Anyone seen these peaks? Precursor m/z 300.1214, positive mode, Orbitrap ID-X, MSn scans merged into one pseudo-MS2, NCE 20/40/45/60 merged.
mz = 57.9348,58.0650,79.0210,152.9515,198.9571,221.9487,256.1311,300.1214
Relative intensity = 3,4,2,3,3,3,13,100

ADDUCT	[M+Na]+
CANDIDATE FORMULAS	C12H20FNO5 (-1.3 ppm), C16H15N5 (-2.0 ppm), C15H19NO4 (+2.8 ppm), C13H21F2NOS (+3.6 ppm), C13H24FNS2 (-4.5 ppm); 7 CHNOPSFCl formulas within 5 ppm
FORMULA	C15H19NO4
FRAGMENTS	256.1311 C14H19NNaO2+; 58.0650 C3H8N+
NAME	Pinthunamide
SMILES	CC(=CC(=O)CC12C(=O)OC3(C)CCC1CC32)C(N)=O
